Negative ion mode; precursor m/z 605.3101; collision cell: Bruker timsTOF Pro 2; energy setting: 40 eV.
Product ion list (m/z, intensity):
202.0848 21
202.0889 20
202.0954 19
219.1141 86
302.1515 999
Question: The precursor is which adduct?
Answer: [2M-H]-
Question: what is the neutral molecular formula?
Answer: C16H21N3O3
Question: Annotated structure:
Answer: C=CCNC(=O)NC(C)c1ccc2c(c1)OC(CC)C(=O)N2
